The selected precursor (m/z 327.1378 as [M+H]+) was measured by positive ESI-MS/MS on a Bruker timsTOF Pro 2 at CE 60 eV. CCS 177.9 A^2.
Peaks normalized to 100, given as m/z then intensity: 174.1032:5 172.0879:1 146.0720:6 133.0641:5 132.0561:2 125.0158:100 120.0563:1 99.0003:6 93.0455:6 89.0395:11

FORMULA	C18H19ClN4
GROUPS	tertiary amine, benzene ring, pyridine, piperidine, aryl chloride
SMILES	N1(Cc2cccc(Cl)c2)CCCC(c2nnc3ccccn23)C1
